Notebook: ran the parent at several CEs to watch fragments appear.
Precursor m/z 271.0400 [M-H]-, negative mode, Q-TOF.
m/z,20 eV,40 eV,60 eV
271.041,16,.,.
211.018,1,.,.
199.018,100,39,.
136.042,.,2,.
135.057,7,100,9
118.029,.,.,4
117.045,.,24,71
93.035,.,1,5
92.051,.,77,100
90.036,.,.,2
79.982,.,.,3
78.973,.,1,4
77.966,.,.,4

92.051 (C6H6N-) becomes the base peak at high energy, while 199.018 (C7H7N2O3S-) holds that role at low energy.
FRAGMENTS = 199.018 C7H7N2O3S-; 92.051 C6H6N-
FORMULA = C10H12N2O5S
NAME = 3-(4-carbamoylbenzenesulfonamido)propanoic acid
SMILES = C(=O)(O)CCNS(=O)(=O)c1ccc(C(N)=O)cc1
